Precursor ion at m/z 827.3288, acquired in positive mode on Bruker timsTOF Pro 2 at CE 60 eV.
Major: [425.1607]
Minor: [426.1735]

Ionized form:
[2M+Na]+
Which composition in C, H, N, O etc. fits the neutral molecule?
C23H22N4O3
